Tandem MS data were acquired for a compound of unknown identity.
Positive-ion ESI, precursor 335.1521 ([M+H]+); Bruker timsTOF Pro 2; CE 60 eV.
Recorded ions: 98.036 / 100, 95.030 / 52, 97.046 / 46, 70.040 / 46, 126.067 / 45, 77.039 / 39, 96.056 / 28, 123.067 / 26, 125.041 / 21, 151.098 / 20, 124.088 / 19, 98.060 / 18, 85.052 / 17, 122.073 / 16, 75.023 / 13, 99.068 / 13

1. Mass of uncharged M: 334.1441
2. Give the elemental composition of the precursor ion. C16H20FN4O3+
3. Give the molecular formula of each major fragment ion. 125.041 C7H6FO+, 97.046 C6H6F+, 95.030 C6H4F+, 77.039 C6H5+, 70.040 C2H4N3+
4. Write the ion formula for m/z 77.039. C6H5+
5. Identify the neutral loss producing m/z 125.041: C9H14N4O2
6. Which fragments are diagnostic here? 77.039 = phenyl
7. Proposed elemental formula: C16H19FN4O3
8. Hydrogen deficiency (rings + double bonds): 9
9. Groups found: amide, benzene ring, morpholine, aryl fluoride
10. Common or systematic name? 1-[2-(4-ethyl-4H-1,2,4-triazol-3-yl)morpholin-4-yl]-2-(2-fluorophenoxy)ethan-1-one
11. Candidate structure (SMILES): CCn1cnnc1C1CN(C(=O)COc2ccccc2F)CCO1
